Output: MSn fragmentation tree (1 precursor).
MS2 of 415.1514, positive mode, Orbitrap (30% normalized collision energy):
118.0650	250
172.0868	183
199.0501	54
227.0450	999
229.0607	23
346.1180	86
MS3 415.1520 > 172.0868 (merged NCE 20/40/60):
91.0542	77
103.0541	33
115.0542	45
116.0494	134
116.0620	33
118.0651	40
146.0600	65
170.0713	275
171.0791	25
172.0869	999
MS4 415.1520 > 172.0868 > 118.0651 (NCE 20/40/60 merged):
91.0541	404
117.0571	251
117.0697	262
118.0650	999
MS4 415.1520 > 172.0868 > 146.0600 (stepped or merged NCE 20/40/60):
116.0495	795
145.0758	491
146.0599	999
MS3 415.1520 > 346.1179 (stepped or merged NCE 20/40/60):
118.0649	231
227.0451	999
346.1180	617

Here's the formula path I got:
C22H19N6O3+ -(C12H9N3O3)-> C10H10N3+ -(C2H2N2)-> C8H8N+
C22H19N6O3+ -(C2H3N3)-> C20H16N3O3+
adduct	[M+H]+
formula	C22H18N6O3
smiles	Cc1noc2nc(-c3ccco3)cc(C(=O)NCc3ccccc3Cn3cncn3)c12
